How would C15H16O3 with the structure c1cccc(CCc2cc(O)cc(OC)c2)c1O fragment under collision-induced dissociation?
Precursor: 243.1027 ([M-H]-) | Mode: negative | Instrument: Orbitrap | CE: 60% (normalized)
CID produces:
- S over 30%: 122.0365 [C7H6O2-]
- M 5 to 30%: 137.0599 [C8H9O2-]	106.0417 [C7H6O-]
- W up to 5%: 137.0235	108.0209 [C6H4O2-]	93.0339 [C6H5O-]
